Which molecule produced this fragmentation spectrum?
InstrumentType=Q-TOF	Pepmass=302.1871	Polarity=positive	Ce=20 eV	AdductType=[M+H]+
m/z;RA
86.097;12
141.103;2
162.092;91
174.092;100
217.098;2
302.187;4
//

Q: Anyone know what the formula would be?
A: C17H23N3O2
Q: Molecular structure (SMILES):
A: O=C(NCc1ccc(N2CCCC2=O)cc1)NC1CCCC1
